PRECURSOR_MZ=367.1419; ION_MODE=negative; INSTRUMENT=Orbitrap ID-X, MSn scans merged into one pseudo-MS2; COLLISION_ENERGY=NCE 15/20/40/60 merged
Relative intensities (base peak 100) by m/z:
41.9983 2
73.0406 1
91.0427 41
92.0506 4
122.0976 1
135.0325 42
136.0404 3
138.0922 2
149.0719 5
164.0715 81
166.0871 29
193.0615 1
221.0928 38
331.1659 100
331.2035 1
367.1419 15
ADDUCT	[M+Cl]-
NEUTRAL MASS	332.1736
PRECURSOR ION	C18H24ClN2O4-
FRAGMENTS	331.1659 C18H23N2O4-, 164.0715 C9H10NO2-, 91.0427 C6H5N-
NEUTRAL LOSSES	ClH (hydrogen chloride) to 331.1659
DIAGNOSTIC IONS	41.9983 = cyanate
FORMULA	C18H24N2O4
RDBE	8
GROUPS	ester; amide; benzene ring
SMILES	CCOC(=O)c1cccc(NC(=O)CNC(=O)C2CCCCC2)c1
